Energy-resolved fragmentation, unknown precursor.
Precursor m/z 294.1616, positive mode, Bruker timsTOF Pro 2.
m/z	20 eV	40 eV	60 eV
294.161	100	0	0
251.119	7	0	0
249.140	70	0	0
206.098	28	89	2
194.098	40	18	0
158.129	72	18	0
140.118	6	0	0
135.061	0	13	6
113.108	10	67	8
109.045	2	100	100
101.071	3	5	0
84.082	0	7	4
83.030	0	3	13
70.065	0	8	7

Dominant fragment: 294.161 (C15H21FN3O2+) at low energy, 109.045 (C7H6F+) at high energy.
Adduct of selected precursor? [M+H]+
Key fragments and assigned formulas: 249.140 C14H18FN2O+, 206.098 C12H13FNO+, 194.098 C11H13FNO+, 158.129 C7H16N3O+, 113.108 C6H13N2+, 109.045 C7H6F+
What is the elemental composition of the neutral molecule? C15H20FN3O2
What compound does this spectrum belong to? 2-{4-[2-(4-fluorophenyl)acetyl]-1,4-diazepan-1-yl}acetamide
Structure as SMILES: C1CN(C(=O)Cc2ccc(F)cc2)CCCN1CC(N)=O
